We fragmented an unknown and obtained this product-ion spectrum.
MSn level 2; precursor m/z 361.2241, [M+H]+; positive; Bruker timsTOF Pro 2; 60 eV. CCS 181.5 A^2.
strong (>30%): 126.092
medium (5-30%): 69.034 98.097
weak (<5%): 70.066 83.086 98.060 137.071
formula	C19H28N4O3
groups	amide; lactam; aniline nitrogen; pyridine; piperazine
smiles	CCOc1cccc(N2CCN(C(=O)C(CC)N3CCCC3=O)CC2)n1
